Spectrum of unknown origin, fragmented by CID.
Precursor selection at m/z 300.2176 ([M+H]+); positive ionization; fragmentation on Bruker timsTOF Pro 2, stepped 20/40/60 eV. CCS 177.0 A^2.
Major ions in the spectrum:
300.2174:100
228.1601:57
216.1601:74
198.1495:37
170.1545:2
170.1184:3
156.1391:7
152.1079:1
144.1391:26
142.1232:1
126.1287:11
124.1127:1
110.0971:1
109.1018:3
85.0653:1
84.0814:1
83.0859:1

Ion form [M+H]+; neutral M computed as 300.2176 - 1.0073 = 299.2103.
Candidates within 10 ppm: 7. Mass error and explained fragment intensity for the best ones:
C16H29NO4 +2.2 ppm, 100%
C14H26FN5O -6.1 ppm, 41%
C9H26FN7O3 +7.4 ppm, 53%
Fragment-based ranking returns C16H29NO4; error = +2.2 ppm, RDBE = 3.
Main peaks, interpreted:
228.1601 C12H22NO3+, loss of C4H8O
216.1601 C11H22NO3+, loss of C5H8O
198.1495 C11H20NO2+, loss of C5H10O2
170.1184 C9H16NO2+, loss of C7H14O2
156.1391 C9H18NO+, loss of C7H12O3
144.1391 C8H18NO+, loss of C8H12O3
126.1287 C8H16N+, loss of C8H14O4
Annotated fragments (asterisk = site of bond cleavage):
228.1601 *C(*)OCCC(=O)N1CCC(CO)(C(C)C)C1
216.1601 *OCCC(=O)N1CCC(CO)(C(C)C)C1
198.1495 *CCC(=O)N1CCC(CO)(C(C)C)C1
170.1184 *C(=O)N1CCC(CO)(C(C)C)C1
The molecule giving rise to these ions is CC(C)C1(CO)CCN(C(=O)CCOC2CCOCC2)C1 (C16H29NO4).
